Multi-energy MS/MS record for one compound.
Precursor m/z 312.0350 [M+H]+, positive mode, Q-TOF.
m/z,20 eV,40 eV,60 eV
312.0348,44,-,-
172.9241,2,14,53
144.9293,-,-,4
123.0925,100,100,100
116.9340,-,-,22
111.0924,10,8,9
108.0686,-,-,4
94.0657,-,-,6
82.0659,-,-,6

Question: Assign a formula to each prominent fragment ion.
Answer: 172.9241 C5H2BrO2+; 123.0925 C7H11N2+; 116.9340 C3H2Br+; 111.0924 C6H11N2+
Question: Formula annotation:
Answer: C12H14BrN3O2
Question: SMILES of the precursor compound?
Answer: Cc1nn(C)c(C)c1CNC(=O)c1ccc(Br)o1
